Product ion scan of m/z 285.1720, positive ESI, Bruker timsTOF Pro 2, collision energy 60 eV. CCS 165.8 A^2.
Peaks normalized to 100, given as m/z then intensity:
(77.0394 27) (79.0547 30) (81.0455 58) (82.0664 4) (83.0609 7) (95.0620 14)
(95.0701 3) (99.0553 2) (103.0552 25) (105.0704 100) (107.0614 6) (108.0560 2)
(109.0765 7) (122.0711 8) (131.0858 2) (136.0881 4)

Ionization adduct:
[M+H]+
Which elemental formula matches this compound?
C16H20N4O
Substance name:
2-{5H,6H,7H,8H-imidazo[1,5-a]pyrazin-7-yl}-N-[(3-methylphenyl)methyl]acetamide
What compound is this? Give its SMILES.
Cc1cccc(CNC(=O)CN2CCn3cncc3C2)c1
